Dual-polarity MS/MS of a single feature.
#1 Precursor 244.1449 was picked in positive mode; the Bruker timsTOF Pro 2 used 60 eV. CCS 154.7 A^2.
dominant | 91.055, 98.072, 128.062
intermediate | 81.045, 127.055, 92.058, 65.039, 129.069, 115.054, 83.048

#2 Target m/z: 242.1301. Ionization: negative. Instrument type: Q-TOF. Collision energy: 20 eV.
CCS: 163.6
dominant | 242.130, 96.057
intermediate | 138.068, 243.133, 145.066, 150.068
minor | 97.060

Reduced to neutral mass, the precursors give 243.1376 from 244.1449 as [M+H]+, 243.1374 from 242.1301 as [M-H]-.
Question: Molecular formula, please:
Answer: C14H17N3O
Question: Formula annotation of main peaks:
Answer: from the [M-H]- precursor, 150.068 C7H8N3O-; 145.066 C10H9O-; 138.068 C6H8N3O-; 96.057 C4H6N3-
Question: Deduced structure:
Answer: c1ccccc1CCCC(=O)Nc1cc(C)n[nH]1
Question: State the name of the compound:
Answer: N-(3-methyl-1H-pyrazol-5-yl)-4-phenylbutanamide
